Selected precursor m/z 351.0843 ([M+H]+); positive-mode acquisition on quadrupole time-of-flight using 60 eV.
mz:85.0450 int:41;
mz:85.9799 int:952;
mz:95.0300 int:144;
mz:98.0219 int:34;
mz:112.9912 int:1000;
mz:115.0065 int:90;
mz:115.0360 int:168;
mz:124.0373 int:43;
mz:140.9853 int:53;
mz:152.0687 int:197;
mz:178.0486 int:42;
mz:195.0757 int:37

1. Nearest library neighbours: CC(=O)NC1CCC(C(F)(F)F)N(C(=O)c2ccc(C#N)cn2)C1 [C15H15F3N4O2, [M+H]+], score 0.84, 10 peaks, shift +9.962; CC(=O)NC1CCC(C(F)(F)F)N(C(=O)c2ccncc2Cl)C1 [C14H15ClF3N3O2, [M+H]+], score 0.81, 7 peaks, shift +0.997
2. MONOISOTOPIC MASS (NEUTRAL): 350.0757
3. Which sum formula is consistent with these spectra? C13H14ClF3N4O2
4. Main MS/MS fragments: 178.0486 C7H7F3NO+, 152.0687 C6H9F3N+, 140.9853 C5H2ClN2O+, 124.0373 C4H5F3N+, 98.0219 C2H3F3N+
5. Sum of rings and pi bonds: 7
6. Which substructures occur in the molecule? amide; piperidine; pyrimidine; trifluoromethyl; aryl chloride
7. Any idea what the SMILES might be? CC(=O)NC1CCC(C(F)(F)F)N(C(=O)c2ncncc2Cl)C1
